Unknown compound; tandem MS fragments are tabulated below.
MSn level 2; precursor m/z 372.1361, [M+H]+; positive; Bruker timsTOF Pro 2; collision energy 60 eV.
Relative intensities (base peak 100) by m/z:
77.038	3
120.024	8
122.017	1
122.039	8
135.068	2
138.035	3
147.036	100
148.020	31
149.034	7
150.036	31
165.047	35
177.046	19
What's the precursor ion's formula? C19H19FN3O4+. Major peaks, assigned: 177.046 C9H6FN2O+; 165.047 C8H6FN2O+; 148.020 C8H3FNO+; 147.036 C8H4FN2+. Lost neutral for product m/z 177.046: C10H13NO3. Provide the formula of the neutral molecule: C19H18FN3O4. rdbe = 12. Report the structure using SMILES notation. COc1ccccc1OCCNC(=O)Cn1cnc2cc(F)ccc2c1=O. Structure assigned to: 2-(7-fluoro-4-oxo-3,4-dihydroquinazolin-3-yl)-N-[2-(2-methoxyphenoxy)ethyl]acetamide.
